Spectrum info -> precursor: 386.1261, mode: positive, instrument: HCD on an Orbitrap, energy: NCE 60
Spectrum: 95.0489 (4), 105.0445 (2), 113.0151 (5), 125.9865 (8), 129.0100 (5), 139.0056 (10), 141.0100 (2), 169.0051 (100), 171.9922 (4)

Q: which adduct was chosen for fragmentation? [M+H]+
Neutral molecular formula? C20H20ClN3O3
Resolved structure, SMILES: c1(Cl)ccc(OC)c(C(=O)N(Cc2nc(-c3ccccc3)no2)C(C)C)c1
